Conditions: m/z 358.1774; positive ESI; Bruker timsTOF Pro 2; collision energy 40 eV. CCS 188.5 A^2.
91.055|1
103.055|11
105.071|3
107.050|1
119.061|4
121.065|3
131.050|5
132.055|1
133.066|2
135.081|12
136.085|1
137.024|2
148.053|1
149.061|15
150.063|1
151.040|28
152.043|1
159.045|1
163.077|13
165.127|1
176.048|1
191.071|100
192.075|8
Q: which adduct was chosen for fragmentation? [M+H]+
Which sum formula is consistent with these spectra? C19H23N3O4
What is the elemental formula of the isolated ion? C19H24N3O4+
Fragment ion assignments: 191.071 C11H11O3+; 151.040 C8H7O3+; 149.061 C9H9O2+
Neutral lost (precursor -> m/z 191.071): C8H13N3O
Report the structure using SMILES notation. COc1cc(OC2CC2)ccc1C(=O)N1CC(OC)CC1c1ncc[nH]1
